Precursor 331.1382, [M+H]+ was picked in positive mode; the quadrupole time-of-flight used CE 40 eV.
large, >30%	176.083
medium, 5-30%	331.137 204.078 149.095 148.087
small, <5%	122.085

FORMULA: C14H17F3N4O2
FRAGMENTS: 204.078 C10H10N3O2+; 148.087 C8H10N3+
SMILES: Cc1nc2cc(=O)[nH]n2c(C)c1CC(=O)N(C)CCC(F)(F)F
